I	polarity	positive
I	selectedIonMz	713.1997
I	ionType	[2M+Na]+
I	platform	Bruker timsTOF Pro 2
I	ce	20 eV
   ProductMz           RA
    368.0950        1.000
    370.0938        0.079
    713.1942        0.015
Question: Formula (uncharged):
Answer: C15H20FNO5S
